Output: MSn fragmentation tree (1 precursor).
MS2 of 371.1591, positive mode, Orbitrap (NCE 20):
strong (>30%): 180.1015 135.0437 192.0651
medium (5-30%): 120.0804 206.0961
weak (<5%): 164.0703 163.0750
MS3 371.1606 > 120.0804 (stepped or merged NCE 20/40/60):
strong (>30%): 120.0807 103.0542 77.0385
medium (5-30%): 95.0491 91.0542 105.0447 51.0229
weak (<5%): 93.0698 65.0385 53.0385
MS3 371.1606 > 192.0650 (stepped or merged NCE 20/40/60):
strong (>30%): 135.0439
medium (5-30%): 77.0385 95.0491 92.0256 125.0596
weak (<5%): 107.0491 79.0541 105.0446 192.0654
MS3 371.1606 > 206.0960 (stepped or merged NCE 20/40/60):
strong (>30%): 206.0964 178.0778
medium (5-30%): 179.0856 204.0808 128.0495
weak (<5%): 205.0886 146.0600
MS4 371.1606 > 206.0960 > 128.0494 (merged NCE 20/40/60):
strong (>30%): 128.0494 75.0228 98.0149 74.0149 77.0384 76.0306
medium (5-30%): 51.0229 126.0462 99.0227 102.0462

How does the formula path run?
C20H23N2O5+ -(C12H13NO5)-> C8H10N+
C20H23N2O5+ -(C10H13NO2)-> C10H10NO3+
1. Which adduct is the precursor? [M+H]+
2. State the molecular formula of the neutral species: C20H22N2O5
3. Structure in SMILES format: COC(=O)C(Cc1ccccc1)NC(=O)CNC(=O)c1ccc(OC)cc1
